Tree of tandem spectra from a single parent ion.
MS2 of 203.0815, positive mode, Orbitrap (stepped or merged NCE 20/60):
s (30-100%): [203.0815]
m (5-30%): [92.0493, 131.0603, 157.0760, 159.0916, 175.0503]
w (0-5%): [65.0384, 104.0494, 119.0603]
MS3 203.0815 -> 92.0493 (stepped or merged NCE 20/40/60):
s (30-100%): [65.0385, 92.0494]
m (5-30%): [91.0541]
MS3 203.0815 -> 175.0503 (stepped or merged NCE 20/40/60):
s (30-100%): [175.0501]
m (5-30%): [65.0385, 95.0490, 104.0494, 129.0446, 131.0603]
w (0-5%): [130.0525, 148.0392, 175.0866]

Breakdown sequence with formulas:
C11H11N2O2+ -(C2H4)-> C9H7N2O2+
In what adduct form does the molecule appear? [M+H]+
Composition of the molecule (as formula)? C11H10N2O2
Structure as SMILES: O=C(O)c1ccc2nc3n(c2c1)CCC3
